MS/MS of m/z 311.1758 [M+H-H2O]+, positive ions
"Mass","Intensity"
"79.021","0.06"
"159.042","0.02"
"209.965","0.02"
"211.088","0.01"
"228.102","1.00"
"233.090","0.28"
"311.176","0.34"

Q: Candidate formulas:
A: C19H24N2O3 (+1.2 ppm), C12H30ClN4O2P (-1.2 ppm), C16H25FN2O4 (-2.3 ppm), C18H29ClO3 (-4.4 ppm); 19 CHNOPSFCl formulas within 5 ppm
Q: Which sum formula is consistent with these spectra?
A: C19H24N2O3
Q: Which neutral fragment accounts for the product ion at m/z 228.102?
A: C5H9N
Q: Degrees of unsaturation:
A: 9
Q: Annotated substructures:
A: amide, alcohol, methoxy, benzene ring, indole
Q: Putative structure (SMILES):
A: COc1ccc2c(c1)c(C(=O)NCC(O)C1CC1)c(C)n2C1CC1
Q: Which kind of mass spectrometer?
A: Orbitrap ID-X
Q: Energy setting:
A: NCE 20
